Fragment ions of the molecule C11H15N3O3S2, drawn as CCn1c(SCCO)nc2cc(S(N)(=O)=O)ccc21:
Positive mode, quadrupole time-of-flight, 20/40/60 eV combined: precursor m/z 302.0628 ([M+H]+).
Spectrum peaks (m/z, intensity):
strong (>30%): 150.025 230.006 [C7H8N3O2S2+] 258.037 [C9H12N3O2S2+] 302.063 [C11H16N3O3S2+]
medium (5-30%): 149.018 178.056 [C9H10N2S+] 256.021 [C9H10N3O2S2+] 260.033
weak (<5%): 118.053 176.040 [C9H8N2S+] 177.048 [C9H9N2S+] 232.001
CCS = 168.9
